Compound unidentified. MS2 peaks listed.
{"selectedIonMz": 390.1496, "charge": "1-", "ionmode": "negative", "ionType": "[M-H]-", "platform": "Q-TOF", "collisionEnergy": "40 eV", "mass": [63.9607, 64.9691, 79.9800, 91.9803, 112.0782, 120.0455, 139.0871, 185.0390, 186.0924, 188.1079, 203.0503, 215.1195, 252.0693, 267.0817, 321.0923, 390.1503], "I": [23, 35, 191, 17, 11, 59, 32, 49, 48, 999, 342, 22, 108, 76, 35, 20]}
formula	C19H25N3O4S
smiles	CC(C)c1cc(CNS(=O)(=O)C2CCCN(C(=O)c3ccccc3)C2)on1
